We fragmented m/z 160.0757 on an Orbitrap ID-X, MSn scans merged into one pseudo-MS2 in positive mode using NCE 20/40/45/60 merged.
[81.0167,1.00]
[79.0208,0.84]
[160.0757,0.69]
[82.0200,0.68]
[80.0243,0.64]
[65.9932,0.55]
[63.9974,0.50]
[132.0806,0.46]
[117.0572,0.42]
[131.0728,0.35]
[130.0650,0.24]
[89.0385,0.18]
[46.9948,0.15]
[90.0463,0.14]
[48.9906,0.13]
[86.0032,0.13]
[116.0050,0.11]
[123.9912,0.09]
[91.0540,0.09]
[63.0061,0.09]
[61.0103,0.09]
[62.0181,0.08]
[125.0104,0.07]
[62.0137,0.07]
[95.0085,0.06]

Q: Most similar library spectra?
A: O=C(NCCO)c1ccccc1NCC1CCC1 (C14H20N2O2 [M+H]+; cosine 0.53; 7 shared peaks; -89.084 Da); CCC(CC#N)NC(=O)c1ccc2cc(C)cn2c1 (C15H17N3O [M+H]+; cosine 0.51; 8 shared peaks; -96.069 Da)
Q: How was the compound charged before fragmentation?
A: [M+H-H2O]+
Q: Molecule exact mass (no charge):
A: 177.0790
Q: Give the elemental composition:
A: C10H11NO2
Q: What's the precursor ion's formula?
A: C10H10NO+
Q: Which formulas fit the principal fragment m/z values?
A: 132.0806 C9H10N+; 131.0728 C9H9N+; 130.0650 C9H8N+; 117.0572 C8H7N+; 89.0385 C7H5+
Q: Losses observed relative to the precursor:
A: CO (carbon monoxide) to 132.0806; CH2O (formaldehyde) to 130.0650
Q: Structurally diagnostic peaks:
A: 91.0540 = benzyl/tropylium
Q: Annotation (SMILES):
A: CN1CCc2cc(C(=O)O)ccc21
Q: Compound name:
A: 1-Methylindoline-5-carboxylic acid
